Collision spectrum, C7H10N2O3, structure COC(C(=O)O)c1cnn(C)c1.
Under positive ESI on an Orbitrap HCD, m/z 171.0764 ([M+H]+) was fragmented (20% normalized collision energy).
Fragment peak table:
171.0764 = 100.0 "C7H11N2O3+",
139.0500 = 60.6 "C6H7N2O2+",
111.0550 = 36.4 "C5H7N2O+",
83.0600 = 23.5 "C4H7N2+",
68.0491 = 6.5,
89.0230 = 5.6 "C3H5O3+",
61.0281 = 2.9 "C2H5O2+",
45.0333 = 2.3 "C2H5O+"
